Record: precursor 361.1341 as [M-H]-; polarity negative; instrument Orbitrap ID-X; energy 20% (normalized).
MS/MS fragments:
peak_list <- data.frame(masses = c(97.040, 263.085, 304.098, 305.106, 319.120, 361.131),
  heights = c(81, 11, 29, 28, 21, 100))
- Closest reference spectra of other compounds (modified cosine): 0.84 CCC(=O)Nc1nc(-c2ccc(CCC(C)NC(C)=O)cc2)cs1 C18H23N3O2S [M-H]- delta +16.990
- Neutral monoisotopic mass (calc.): 362.1413
- Possible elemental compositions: C17H28ClO4P (0.0 ppm), C17H22N4O3S (+0.3 ppm), C12H25F3N4OS2 (-2.2 ppm); 48 CHNOPSFCl formulas within 5 ppm
- Determine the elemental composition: C17H22N4O3S
- Determine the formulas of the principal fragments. 263.085 C13H15N2O2S-
- Substructures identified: amide, piperidine, thiophene
- Common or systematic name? 1-ACETYL-N-[5-(5-ETHYL-1,3,4-OXADIAZOL-2-YL)-2-METHYLTHIOPHEN-3-YL]PIPERIDINE-4-CARBOXAMIDE
- Structural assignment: CCc1nnc(-c2cc(NC(=O)C3CCN(C(C)=O)CC3)c(C)s2)o1
